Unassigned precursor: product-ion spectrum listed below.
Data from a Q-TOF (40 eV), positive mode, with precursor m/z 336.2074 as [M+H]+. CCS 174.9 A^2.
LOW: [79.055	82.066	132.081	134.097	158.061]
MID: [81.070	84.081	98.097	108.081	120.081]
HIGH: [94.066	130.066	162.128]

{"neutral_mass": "335.1998", "precursor_ion": "C21H26N3O+", "fragments": "162.128 C11H16N+; 130.066 C9H8N+; 120.081 C8H10N+; 108.081 C7H10N+; 98.097 C6H12N+; 94.066 C6H8N+; 84.081 C5H10N+; 81.070 C6H9+", "formula": "C21H25N3O", "rdbe": "11", "smiles": "C1CCCCN(C(=O)Cc2c[nH]c3ccccc23)C1c1cccn1C", "name": "2-(1H-indol-3-yl)-1-[2-(1-methyl-1H-pyrrol-2-yl)azepan-1-yl]ethan-1-one"}
